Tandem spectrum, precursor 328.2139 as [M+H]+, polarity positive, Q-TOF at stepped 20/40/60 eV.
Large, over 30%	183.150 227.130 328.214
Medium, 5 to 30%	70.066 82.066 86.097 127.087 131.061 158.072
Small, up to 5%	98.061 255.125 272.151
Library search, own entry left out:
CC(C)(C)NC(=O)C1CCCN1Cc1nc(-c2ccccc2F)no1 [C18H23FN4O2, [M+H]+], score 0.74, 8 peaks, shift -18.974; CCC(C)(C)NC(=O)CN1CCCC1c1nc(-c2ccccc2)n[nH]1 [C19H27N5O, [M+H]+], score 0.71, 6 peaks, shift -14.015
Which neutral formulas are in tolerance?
C18H25N5O (+2.2 ppm), C16H30N3O2P (-2.9 ppm), C17H30ClN3O (-3.4 ppm), C18H33NS2 (+3.6 ppm), C12H27F2N5O3 (-4.8 ppm); 17 CHNOPSFCl formulas within 10 ppm
Elemental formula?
C18H25N5O
Parent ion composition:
C18H26N5O+
Write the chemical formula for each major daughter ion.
227.130 C13H15N4+, 183.150 C10H19N2O+, 158.072 C9H8N3+, 127.087 C6H11N2O+, 82.066 C5H8N+
Do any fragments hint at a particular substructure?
70.066 = pyrrolinium (proline/pyrrolidine immonium)
RDBE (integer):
9
Proposed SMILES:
CC(C)(C)NC(=O)C1CCCN1Cc1ncnn1-c1ccccc1
